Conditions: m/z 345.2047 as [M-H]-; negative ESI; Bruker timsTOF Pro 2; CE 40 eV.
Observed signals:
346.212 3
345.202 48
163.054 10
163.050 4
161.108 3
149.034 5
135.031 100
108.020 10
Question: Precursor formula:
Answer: C17H25N6O2-
Question: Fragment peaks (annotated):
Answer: 135.031 C5H3N4O-
Question: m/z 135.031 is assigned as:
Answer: C5H3N4O-
Question: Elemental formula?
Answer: C17H26N6O2
Question: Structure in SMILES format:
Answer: C1CCCC(CNc2ccc3n[nH]c(=O)n3n2)(CN2CCOCC2)C1
Question: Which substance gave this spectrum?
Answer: 6-[({1-[(morpholin-4-yl)methyl]cyclohexyl}methyl)amino]-2H,3H-[1,2,4]triazolo[4,3-b]pyridazin-3-one
